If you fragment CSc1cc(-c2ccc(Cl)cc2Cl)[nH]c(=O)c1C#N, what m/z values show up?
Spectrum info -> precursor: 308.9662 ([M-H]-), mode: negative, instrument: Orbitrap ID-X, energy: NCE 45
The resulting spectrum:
[265.946,100] <C11H4Cl2N2S->, [293.941,91] <C12H4Cl2N2OS->, [308.965,31] <C13H7Cl2N2OS->, [41.998,13] <CNO->, [281.954,11] <C12H6Cl2NOS->, [249.969,3], [46.995,3] <CH3S->, [272.988,2] <C13H6ClN2OS->
